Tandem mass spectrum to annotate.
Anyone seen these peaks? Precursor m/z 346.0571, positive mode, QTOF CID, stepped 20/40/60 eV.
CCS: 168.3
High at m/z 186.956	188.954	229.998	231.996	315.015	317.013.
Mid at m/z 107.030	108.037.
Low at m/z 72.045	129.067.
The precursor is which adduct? [M+H]+
Parent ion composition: C13H18BrFN3O2+
Assign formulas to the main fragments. 315.015 C12H13BrFN2O2+; 229.998 C9H10BrFN+; 186.956 C7H5BrF+
Determine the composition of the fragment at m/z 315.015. C12H13BrFN2O2+
Precursor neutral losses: CH5N (methylamine) to 315.015
Write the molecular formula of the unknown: C13H17BrFN3O2
Which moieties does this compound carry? amide; tertiary amine; urea; benzene ring; aryl fluoride; aryl bromide
Structure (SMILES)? CNC(=O)NC(=O)CCN(C)Cc1cc(Br)ccc1F
